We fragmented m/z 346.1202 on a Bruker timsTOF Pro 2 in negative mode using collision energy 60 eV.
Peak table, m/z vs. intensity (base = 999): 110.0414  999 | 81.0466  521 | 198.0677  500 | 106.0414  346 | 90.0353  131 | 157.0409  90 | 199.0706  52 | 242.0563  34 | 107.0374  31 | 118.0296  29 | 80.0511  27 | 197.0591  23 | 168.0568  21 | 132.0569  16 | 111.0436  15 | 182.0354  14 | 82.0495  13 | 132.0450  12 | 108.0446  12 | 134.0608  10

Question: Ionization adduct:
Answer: [M-H]-
Question: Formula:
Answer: C17H18FN3O4
Question: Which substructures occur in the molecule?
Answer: carboxylic acid; amide; benzene ring; pyrazole; aryl fluoride
Question: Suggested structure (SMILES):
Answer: Cc1c(C(=O)Nc2cc(C(=O)O)ccc2F)cnn1C1CCOCC1
